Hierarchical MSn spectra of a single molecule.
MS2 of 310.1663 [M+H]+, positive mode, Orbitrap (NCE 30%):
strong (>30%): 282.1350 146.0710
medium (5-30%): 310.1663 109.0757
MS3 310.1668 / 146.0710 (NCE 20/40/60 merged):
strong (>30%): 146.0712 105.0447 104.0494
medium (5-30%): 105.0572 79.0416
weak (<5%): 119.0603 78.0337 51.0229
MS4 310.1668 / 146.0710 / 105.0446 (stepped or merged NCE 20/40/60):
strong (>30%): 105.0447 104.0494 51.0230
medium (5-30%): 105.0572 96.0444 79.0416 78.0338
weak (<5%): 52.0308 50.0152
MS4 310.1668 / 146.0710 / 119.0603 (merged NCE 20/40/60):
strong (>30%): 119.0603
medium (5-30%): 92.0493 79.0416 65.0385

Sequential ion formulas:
C17H20N5O+, minus C9H12N2O gives C8H8N3+, minus C2H3N gives C6H5N2+
C17H20N5O+, minus C9H12N2O gives C8H8N3+, minus CHN gives C7H7N2+
Predicted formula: C17H19N5O
What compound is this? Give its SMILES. Cc1nn(C)cc1Cc1nc(C2(c3ccncc3)CCC2)no1
